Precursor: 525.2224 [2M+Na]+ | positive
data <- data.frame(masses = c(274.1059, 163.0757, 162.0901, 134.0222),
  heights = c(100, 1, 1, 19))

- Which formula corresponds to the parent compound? C13H17NO4
- What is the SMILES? o1cccc1C(=O)NC1(CC(=O)O)CCCCC1
- MS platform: Bruker timsTOF Pro 2
- Which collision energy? 40 eV
- CCS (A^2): 226.4
